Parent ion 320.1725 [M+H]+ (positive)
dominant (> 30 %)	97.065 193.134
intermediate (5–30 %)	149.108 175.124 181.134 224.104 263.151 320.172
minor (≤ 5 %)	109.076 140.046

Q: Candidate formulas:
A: C12H22FN5O4 (-1.1 ppm), C15H21N5O3 (+2.5 ppm), C10H22ClN9O (+5.1 ppm); 20 CHNOPSFCl formulas within 10 ppm
Q: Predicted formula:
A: C15H21N5O3
Q: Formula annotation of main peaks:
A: 224.104 C10H14N3O3+; 193.134 C11H17N2O+; 181.134 C10H17N2O+; 175.124 C11H15N2+; 149.108 C9H13N2+; 109.076 C6H9N2+; 97.065 C6H9O+
Q: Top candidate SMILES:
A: CCn1cc(C2OCCCC2CNC(=O)c2nonc2C)cn1
Q: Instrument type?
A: Bruker timsTOF Pro 2
Q: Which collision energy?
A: 20 eV
Q: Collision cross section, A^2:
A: 178.1
